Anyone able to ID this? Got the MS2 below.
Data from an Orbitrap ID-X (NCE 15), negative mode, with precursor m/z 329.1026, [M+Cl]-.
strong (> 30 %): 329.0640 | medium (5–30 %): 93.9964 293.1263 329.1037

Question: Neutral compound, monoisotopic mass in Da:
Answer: 294.1328
Question: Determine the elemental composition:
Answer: C13H18N4O4
Question: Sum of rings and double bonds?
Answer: 7
Question: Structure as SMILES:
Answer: COc1ccc(NC(=O)NCC(=O)N2CCOCC2)cn1
